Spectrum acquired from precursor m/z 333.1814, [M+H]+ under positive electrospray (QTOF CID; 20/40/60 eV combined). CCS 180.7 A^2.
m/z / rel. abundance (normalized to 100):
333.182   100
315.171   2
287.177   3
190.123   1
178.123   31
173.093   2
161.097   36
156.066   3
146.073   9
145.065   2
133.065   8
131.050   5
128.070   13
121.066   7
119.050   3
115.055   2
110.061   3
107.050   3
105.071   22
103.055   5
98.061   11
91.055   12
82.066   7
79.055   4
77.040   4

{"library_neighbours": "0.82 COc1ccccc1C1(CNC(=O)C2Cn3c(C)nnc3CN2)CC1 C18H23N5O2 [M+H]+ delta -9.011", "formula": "C18H24N2O4", "smiles": "COc1ccccc1C1(CNC(=O)C2CCC(C(=O)O)NC2)CC1"}
